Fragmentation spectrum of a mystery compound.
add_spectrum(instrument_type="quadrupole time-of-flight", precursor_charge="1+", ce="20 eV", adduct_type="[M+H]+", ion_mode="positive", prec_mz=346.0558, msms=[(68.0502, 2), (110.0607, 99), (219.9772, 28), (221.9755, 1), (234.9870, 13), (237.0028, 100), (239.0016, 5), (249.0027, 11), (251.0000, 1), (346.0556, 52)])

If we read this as [M+H]+, the neutral should be 346.0558 - 1.0073 = 345.0485 Da.
The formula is C16H16BrN3O (+2.5 ppm, RDBE 10).
Formulas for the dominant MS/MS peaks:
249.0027 C11H10BrN2+, loss of C5H7NO
237.0028 C10H10BrN2+, loss of C6H7NO
234.9870 C10H8BrN2+, loss of C6H9NO
219.9772 C10H7BrN+, loss of C6H10N2O
110.0607 C6H8NO+, loss of C10H9BrN2
Assign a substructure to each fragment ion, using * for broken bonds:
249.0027 *CNCc1cc(Br)cc2cccnc12
237.0028 *NCc1cc(Br)cc2cccnc12
234.9870 *NCc1cc(Br)cc2cccnc12
219.9772 *Cc1cc(Br)cc2cccnc12
Pretty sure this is Cc1noc(C)c1CNCc1cc(Br)cc2cccnc12 - formula checks out as C16H16BrN3O.
